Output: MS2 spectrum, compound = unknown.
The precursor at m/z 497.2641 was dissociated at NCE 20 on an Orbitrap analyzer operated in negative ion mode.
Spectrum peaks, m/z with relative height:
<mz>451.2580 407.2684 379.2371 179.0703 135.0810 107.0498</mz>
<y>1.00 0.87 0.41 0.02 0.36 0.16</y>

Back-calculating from [M+HCOO]-, 497.2641 - 44.9982 yields a neutral mass of 452.2659 Da.
Considering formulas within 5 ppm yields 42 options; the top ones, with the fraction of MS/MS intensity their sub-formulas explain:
C20H33FN8O3 -0.2 ppm, 100%
C18H35F3N8S +0.3 ppm, 100%
C22H36F4N2O3 -0.7 ppm, 100%
C27H36N2O4 -3.6 ppm, 100%
Result: C27H36N2O4 (-3.6 ppm, RDBE 11). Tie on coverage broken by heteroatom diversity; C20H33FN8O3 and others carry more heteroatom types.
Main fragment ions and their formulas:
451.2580 C27H35N2O4-, loss of formic acid from the adduct (CH2O2)
407.2684 C26H35N2O2-, loss of C2H2O4
379.2371 C24H31N2O2-, loss of C4H6O4
135.0810 C9H11O-, loss of C19H26N2O5
107.0498 C7H7O-, loss of C21H30N2O5
Annotation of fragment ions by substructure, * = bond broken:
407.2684 *c1ccc(CC(=O)NC(CC(C)C)c2ccccc2N2CCCCC2)cc1OCC
379.2371 *Oc1cc(CC(=O)NC(CC(C)C)c2ccccc2N2CCCCC2)ccc1*
135.0810 *Cc1ccc(*)c(OCC)c1
Hit: Repaglinide, C27H36N2O4, c1(C(=O)O)ccc(CC(=O)NC(CC(C)C)c2ccccc2N2CCCCC2)cc1OCC
What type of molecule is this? Phenylpiperidines
